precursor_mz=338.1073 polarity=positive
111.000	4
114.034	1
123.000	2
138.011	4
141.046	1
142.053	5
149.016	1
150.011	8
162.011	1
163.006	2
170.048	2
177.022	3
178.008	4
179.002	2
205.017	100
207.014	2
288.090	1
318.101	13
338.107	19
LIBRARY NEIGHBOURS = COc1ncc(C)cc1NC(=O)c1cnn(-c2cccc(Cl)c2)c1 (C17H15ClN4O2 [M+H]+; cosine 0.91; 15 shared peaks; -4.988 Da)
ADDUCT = [M+H]+
CANDIDATE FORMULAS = C16H17ClFN3O2 (+2.0 ppm), C18H16N3O2P (+6.0 ppm), C15H25Cl2NOS (-10.0 ppm); 74 CHNOPSFCl formulas within 10 ppm
FORMULA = C16H17ClFN3O2
PRECURSOR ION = C16H18ClFN3O2+
FRAGMENTS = 318.101 C16H17ClN3O2+; 111.000 C6H4Cl+
SMILES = c1(C(=O)N2CCCC(F)(CO)C2)cnn(-c2ccc(Cl)cc2)c1
NAME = {1-[1-(4-chlorophenyl)-1H-pyrazole-4-carbonyl]-3-fluoropiperidin-3-yl}methanol
INSTRUMENT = Bruker timsTOF Pro 2
COLLISION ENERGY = stepped 20/40/60 eV
CCS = 178.3
